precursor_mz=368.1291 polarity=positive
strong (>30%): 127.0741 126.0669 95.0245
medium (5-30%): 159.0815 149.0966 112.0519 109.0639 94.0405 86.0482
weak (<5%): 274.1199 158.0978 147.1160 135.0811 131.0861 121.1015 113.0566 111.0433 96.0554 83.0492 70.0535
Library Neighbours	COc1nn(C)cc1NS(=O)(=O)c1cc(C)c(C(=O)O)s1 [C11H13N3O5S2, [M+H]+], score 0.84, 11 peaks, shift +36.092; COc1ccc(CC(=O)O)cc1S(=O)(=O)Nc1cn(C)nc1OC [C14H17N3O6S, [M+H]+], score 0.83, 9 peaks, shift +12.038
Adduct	[M+H]+
Neutral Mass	367.1202
Formula	C16H21N3O5S
Rdbe	8
Smiles	OC(=O)Cc1c(C)cc(C)c(S(=O)(=O)Nc2cn(C)nc2OC)c1C
Name	2-{3-[(3-methoxy-1-methyl-1H-pyrazol-4-yl)sulfamoyl]-2,4,6-trimethylphenyl}acetic acid
Instrument	Bruker timsTOF Pro 2
Collision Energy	40 eV
Ccs	251.3
